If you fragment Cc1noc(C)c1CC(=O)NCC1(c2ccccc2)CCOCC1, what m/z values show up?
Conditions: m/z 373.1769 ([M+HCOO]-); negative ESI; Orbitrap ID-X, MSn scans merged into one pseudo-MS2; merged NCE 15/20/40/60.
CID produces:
44.998 (100), 327.171 (17, C19H23N2O3-), 69.034 (12, C4H5O-), 161.097 (2, C11H13O-)
